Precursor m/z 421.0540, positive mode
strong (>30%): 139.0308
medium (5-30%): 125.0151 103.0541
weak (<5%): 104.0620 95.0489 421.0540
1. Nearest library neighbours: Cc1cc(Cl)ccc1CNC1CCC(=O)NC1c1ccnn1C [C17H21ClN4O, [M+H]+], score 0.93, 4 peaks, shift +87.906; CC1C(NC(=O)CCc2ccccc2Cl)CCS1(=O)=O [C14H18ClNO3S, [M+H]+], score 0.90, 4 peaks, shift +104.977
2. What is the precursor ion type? [M+H]+
3. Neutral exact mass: 420.0466
4. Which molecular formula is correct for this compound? C20H18Cl2N2O2S
5. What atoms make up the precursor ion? C20H19Cl2N2O2S+
6. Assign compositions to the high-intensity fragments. 139.0308 C8H8Cl+; 125.0151 C7H6Cl+; 103.0541 C8H7+
7. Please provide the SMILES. Cc1cc(Cl)ccc1CN(Cc1ccc(Cl)cc1)Cc1ccc([N+](=O)[O-])s1
8. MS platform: Orbitrap ID-X
9. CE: stepped or merged NCE 15/20/60
